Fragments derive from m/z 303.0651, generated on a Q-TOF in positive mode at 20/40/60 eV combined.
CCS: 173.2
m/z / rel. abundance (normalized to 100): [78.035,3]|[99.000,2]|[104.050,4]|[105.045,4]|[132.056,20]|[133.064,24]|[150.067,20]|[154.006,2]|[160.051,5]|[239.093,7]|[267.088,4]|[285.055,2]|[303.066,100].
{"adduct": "[M+H]+", "formula": "C14H11ClN4O2", "smiles": "Cc1[nH]nc2ncc(C(=O)Nc3cccc(Cl)c3O)cc12"}
